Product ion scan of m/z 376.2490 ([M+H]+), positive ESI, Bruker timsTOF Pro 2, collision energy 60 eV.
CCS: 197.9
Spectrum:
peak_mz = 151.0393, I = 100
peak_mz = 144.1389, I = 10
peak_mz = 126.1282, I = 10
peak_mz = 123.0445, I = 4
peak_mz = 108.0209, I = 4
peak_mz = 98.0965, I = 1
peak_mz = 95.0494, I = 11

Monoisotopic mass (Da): 375.2410
Which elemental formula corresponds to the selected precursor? C22H34NO4+
Major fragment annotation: 151.0393 C8H7O3+, 144.1389 C8H18NO+, 126.1282 C8H16N+, 108.0209 C6H4O2+, 95.0494 C6H7O+
Interpret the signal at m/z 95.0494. C6H7O+
Neutral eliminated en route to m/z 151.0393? C14H27NO
Formula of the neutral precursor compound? C22H33NO4
Ring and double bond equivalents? 7
Structural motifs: amide; alcohol; methoxy; benzene ring; pyrrolidine
Canonical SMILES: CCCC1(CO)CCN(C(=O)c2ccc(OC)cc2OC2CCCCC2)C1
